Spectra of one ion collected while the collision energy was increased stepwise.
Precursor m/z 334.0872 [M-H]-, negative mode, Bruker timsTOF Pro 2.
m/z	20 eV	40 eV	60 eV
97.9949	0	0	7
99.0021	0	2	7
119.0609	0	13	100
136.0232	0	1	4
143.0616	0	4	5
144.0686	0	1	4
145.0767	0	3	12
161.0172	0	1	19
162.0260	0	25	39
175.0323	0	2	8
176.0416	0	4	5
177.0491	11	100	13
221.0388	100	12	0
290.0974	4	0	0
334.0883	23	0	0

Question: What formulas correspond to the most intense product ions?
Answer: 177.0491 C9H9N2S-, 162.0260 C8H6N2S-, 161.0172 C8H5N2S-, 145.0767 C9H9N2-, 119.0609 C7H7N2-
Question: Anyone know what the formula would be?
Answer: C15H17N3O4S
Question: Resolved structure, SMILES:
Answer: Cc1cc(C(=O)N2CCOCC2C(=O)O)c(C)n1-c1nccs1
